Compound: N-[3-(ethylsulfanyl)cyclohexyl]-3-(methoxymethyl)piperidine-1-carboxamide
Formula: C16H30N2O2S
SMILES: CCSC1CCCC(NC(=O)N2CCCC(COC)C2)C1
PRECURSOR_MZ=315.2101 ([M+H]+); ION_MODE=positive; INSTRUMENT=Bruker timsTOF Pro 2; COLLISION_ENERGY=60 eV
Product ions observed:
Strong	79.0542 [C6H7+], 81.0697 [C6H9+], 96.0807 [C6H10N+], 98.0966 [C6H12N+], 102.0554
Medium	69.0697 [C5H9+], 70.0648 [C4H8N+], 77.0384 [C6H5+], 80.0492 [C5H6N+], 81.0574 [C5H7N+], 82.0283 [C4H4NO+], 82.0647 [C5H8N+], 84.0803 [C5H10N+], 98.0601 [C5H8NO+], 124.0758 [C7H10NO+], 130.1230 [C7H16NO+]
